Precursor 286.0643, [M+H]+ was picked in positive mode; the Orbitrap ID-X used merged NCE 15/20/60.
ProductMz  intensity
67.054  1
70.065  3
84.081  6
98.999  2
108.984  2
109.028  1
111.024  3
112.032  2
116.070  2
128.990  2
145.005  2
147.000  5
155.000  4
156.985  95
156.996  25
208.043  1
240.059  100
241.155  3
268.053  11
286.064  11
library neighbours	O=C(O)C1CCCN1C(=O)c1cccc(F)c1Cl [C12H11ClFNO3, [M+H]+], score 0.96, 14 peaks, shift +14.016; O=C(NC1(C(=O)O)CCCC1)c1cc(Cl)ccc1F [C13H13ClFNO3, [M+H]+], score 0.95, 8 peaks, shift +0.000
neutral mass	285.0568
formula	C13H13ClFNO3
neutral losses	H2O (water) to 268.053; CH2O2 (formic acid (or H2O + CO)) to 240.059
smiles	O=C(NC1(C(=O)O)CCCC1)c1cccc(F)c1Cl
